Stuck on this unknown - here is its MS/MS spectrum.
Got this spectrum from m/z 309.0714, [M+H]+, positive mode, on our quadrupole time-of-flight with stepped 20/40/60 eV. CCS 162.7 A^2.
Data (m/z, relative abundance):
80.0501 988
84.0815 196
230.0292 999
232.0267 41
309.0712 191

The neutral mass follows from [M+H]+ as 309.0714 - 1.0073 = 308.0641 Da.
The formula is C13H17BrN4 (+1.5 ppm, RDBE 7).
Sub-formulas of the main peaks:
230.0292 C8H13BrN3+, loss of C5H5N
84.0815 C5H10N+, loss of C8H8BrN3; tetrahydropyridinium (piperidine type)
80.0501 C5H6N+, loss of C8H12BrN3
Verdict: N1(Cc2cc[nH]c2)CCC(n2cc(Br)cn2)CC1 (formula C13H17BrN4).
